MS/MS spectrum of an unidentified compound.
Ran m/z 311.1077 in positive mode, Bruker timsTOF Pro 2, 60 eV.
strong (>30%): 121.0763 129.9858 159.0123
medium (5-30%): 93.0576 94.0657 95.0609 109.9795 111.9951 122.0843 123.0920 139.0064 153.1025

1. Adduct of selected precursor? [M+H]+
2. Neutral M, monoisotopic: 310.0997
3. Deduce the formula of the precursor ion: C14H17ClFN4O+
4. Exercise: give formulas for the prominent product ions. 159.0123 C6H5ClFN2+, 129.9858 C5H2ClFN+, 121.0763 C7H9N2+, 111.9951 C5H3ClN+, 95.0609 C5H7N2+
5. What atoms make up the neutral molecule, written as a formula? C14H16ClFN4O
6. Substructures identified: aniline nitrogen; pyridine; pyrazole; aryl fluoride; aryl chloride
7. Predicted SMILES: Cn1cc(C2OCCC2CNc2ncc(Cl)cc2F)cn1
